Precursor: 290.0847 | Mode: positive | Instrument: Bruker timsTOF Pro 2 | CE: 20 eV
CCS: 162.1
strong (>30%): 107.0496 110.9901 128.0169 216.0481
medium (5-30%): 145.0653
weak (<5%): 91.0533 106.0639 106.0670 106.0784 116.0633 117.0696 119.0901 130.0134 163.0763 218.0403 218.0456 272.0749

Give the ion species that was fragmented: [M+H]+. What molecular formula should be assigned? C15H15NO3S. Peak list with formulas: 216.0481 C12H10NOS+; 128.0169 C5H6NOS+; 110.9901 C5H3OS+. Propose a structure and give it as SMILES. CC(C(=O)O)C(NC(=O)c1cccs1)c1ccccc1.
